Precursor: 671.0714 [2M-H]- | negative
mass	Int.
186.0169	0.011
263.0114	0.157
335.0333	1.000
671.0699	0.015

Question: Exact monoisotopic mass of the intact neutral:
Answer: 336.0392
Question: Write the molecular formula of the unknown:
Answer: C12H11F3N2O4S
Question: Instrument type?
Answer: Bruker timsTOF Pro 2
Question: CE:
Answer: 20 eV
Question: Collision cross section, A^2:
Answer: 219.0
